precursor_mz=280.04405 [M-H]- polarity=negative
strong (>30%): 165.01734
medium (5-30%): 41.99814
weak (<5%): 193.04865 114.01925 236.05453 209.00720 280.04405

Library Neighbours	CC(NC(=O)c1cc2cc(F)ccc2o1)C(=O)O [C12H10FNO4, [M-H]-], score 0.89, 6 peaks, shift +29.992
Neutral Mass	281.0522
Formula	C13H12FNO3S
Fragments	165.01734 C9H6FS-; 114.01925 C4H4NO3-; 41.99814 CNO-
Smiles	N(C(=O)c1sc2ccc(F)cc2c1C)C(C)C(=O)O
Instrument	Orbitrap ID-X
Collision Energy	30% (normalized)
